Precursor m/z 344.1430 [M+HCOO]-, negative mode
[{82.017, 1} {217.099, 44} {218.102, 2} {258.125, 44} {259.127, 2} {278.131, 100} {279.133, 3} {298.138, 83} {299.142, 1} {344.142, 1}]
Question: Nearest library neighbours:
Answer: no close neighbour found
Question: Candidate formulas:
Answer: C14H19F2N3O2 (+0.9 ppm), C19H22ClN (+2.4 ppm), C9H20ClF2N7 (+3.7 ppm), C16H26ClNS (-8.9 ppm), C12H18F5N3 (+9.1 ppm); 24 CHNOPSFCl formulas within 10 ppm
Question: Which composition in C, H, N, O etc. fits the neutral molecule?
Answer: C14H19F2N3O2
Question: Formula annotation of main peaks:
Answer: 298.138 C14H18F2N3O2-; 278.131 C14H17FN3O2-; 258.125 C14H16N3O2-
Question: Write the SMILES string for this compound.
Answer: O=C(NCc1ccnc(OC2CCCC2)c1)NCC(F)F
Question: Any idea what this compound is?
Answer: 1-{[2-(cyclopentyloxy)pyridin-4-yl]methyl}-3-(2,2-difluoroethyl)urea
Question: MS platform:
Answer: Bruker timsTOF Pro 2
Question: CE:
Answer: 20 eV
Question: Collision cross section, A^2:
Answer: 185.2
